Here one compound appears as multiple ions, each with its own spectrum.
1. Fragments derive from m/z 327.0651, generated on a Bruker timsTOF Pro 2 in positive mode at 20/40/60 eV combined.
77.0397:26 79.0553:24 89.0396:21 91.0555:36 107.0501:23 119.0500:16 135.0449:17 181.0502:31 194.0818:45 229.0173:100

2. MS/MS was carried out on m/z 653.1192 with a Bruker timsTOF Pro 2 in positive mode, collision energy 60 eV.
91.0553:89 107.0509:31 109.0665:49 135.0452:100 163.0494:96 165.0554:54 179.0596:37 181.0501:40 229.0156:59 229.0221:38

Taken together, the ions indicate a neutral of 326.0578 from 327.0651 as [M+H]+, 326.0560 from 653.1192 as [2M+H]+.
- Formula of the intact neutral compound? C13H14N2O6S
- Major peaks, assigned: from the [M+H]+ precursor, 229.0173 C9H9O5S+; 107.0501 C7H7O+; 91.0555 C7H7+; 79.0553 C6H7+; 77.0397 C6H5+
- Structure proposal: COc1ccc(CC(=O)O)cc1S(=O)(=O)Nc1cnoc1C
